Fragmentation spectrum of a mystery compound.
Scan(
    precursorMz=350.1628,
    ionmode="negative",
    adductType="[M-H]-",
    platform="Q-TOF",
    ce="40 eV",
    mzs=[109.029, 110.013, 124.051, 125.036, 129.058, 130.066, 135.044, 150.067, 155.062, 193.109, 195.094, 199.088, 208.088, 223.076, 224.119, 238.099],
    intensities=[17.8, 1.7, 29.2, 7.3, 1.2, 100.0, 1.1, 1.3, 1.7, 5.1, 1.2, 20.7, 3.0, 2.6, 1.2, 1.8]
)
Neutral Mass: 351.1695
Precursor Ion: C19H20N5O2-
Fragments: 199.088 C12H11N2O-; 130.066 C9H8N-; 124.051 C5H6N3O-
Formula: C19H21N5O2
Rdbe: 12
Groups: amide, methoxy, benzene ring, indole, piperazine, pyrimidine
Smiles: COc1cc(N2CCN(C(=O)c3cc4ccc(C)cc4[nH]3)CC2)ncn1
Name: 2-[4-(6-methoxypyrimidin-4-yl)piperazine-1-carbonyl]-6-methyl-1H-indole
